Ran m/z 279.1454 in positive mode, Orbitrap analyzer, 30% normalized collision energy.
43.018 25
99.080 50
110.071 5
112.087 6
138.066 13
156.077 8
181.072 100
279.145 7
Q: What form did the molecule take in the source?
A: [M+H]+
Q: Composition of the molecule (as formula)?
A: C13H18N4O3
Q: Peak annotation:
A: 181.072 C7H9N4O2+, 99.080 C6H11O+, 43.018 C2H3O+
Q: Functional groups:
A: ketone, imidazole, pyrimidine
Q: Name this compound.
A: pentoxifylline
Q: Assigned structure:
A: CC(=O)CCCCn1c(=O)c2c(ncn2C)n(C)c1=O
